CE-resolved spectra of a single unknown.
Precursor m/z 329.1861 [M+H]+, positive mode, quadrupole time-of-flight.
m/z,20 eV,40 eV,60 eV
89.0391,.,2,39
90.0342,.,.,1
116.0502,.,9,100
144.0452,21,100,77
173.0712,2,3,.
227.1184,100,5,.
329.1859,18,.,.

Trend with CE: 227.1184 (C14H15N2O+) dominant early, 116.0502 (C8H6N+) dominant late.
Which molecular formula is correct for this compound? C19H24N2O3. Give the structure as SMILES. Cc1ccc(C(=O)N2CCC(OCC3CCCO3)CC2)cc1C#N.
